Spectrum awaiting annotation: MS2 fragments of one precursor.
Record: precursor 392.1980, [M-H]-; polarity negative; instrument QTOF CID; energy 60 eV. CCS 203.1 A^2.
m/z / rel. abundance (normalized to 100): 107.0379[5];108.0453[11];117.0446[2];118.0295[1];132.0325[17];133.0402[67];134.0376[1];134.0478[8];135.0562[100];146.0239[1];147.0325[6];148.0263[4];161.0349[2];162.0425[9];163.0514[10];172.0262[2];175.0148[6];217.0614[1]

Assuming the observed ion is [M-H]-, M is 392.1980 + 1.0073 = 393.2053 Da.
Within 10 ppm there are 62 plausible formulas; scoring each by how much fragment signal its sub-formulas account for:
C23H27N3O3 +0.1 ppm, 100%
C16H27N9OS -1.7 ppm, 100%
C18H28ClN7O +2.3 ppm, 100%
C17H28N7O2P +2.7 ppm, 100%
C20H28FN3O4 -2.8 ppm, 100%
Parsimony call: C23H27N3O3 (+0.1 ppm, RDBE 12) beats C16H27N9OS, which covers the fragments equally but needs more heteroatom kinds.
How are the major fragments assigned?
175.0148 C8H3N2O3-, loss of C15H23N
163.0514 C8H7N2O2-, loss of C15H19NO
162.0425 C8H6N2O2-, loss of C15H20NO
147.0325 C8H5NO2-, loss of C15H21N2O
135.0562 C7H7N2O-, loss of C16H19NO2
134.0478 C7H6N2O-, loss of C16H20NO2
133.0402 C7H5N2O-, loss of C16H21NO2
132.0325 C7H4N2O-, loss of C16H22NO2
108.0453 C6H6NO-, loss of C17H20N2O2
Product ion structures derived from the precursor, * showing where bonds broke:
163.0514 *Nc1cccc2c1OCC(=O)N2
162.0425 *Nc1cccc2c1OCC(=O)N2
147.0325 *c1cccc2c1OCC(=O)N2
Identification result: 2-(4-benzylpiperidin-1-yl)-N-(3-oxo-3,4-dihydro-2H-1,4-benzoxazin-8-yl)propanamide (C23H27N3O3) with SMILES CC(C(=O)Nc1cccc2c1OCC(=O)N2)N1CCC(Cc2ccccc2)CC1.
